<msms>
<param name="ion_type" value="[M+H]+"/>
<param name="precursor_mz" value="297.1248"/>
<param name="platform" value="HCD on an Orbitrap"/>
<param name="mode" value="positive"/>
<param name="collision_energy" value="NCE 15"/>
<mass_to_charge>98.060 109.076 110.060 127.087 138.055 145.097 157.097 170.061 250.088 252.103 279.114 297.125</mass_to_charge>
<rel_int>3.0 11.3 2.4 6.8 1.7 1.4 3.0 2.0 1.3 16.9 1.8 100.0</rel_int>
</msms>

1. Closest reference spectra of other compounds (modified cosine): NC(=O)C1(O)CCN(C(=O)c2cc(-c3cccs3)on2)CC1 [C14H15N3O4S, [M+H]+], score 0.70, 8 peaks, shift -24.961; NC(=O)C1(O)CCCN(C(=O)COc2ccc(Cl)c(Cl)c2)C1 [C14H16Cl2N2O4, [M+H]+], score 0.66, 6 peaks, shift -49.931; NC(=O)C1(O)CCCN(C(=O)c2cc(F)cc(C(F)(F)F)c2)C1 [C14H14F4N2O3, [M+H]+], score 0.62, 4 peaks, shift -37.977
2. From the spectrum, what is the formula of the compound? C14H17FN2O4
3. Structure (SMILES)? NC(=O)C1(O)CCN(C(=O)COc2ccccc2F)CC1
